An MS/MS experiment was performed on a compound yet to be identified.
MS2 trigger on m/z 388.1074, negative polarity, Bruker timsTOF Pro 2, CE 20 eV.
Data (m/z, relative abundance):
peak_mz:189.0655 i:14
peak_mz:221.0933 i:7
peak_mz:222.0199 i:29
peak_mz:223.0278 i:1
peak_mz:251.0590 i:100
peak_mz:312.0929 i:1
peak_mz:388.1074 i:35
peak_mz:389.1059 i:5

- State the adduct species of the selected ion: [M-H]-
- Which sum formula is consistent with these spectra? C19H20ClN3O4
- Can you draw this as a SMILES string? CCN(CC(=O)NCc1ccc(Cl)cc1)C(=O)c1cccc(C(=O)OC)n1
